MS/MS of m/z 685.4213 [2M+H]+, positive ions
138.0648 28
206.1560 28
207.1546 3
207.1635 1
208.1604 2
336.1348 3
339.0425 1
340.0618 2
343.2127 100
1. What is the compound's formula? C19H26N4O2
2. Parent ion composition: C38H53N8O4+
3. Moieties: phenol, urea, benzene ring, piperidine, pyrazole
4. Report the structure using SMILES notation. Cc1cc(NC(=O)N2CCC(CCc3ccc(O)cc3)CC2)n(C)n1
5. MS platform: Bruker timsTOF Pro 2
6. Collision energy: 40 eV
7. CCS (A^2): 265.9
